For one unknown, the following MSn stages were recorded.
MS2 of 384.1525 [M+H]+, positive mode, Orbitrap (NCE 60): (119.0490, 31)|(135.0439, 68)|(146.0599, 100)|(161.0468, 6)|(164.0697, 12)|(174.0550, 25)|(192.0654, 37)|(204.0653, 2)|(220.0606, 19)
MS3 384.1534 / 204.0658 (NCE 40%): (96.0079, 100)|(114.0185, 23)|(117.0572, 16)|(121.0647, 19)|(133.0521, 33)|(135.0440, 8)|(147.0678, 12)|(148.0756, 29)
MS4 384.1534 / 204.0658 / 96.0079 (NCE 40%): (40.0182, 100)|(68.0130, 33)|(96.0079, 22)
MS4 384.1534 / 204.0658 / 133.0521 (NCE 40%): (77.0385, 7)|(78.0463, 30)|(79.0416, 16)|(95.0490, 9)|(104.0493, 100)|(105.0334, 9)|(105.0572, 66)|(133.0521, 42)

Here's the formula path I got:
C18H21F3N3O3+, minus C7H11F3N2 gives C11H10NO3+, minus C7H8O gives C4H2NO2+
C18H21F3N3O3+, minus C7H11F3N2 gives C11H10NO3+, minus C3H3O2 gives C8H7NO+
Elemental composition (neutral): C18H20F3N3O3. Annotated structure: COc1ccc(-c2ocnc2C(=O)NCC2CCN(CC(F)(F)F)C2)cc1. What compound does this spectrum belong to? 5-(4-methoxyphenyl)-N-{[1-(2,2,2-trifluoroethyl)pyrrolidin-3-yl]methyl}-1,3-oxazole-4-carboxamide.
